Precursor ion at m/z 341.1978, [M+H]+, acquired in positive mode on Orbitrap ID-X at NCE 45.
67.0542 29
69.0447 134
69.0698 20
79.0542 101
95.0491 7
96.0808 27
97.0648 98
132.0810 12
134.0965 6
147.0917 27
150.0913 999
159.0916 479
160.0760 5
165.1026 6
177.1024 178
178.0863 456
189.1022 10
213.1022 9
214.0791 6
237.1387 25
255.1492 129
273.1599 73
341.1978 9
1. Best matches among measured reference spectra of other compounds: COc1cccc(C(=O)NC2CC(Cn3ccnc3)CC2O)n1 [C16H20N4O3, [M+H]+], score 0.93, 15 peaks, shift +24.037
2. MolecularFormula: C19H24N4O2
3. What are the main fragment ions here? 177.1024 C10H13N2O+; 159.0916 C10H11N2+; 150.0913 C9H12NO+
4. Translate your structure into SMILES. O=C(NC1CC(Cn2ccnc2)CC1O)c1cc2c(cn1)CCCC2
